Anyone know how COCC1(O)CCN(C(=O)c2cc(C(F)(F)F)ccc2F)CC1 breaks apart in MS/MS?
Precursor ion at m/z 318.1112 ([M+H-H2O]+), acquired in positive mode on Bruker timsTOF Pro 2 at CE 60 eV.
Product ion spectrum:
high [30-100%]: 163.016 [C7H3F4+]. mid [5-30%]: 191.014. low [0-5%]: 191.095.
CCS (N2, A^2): 162.9
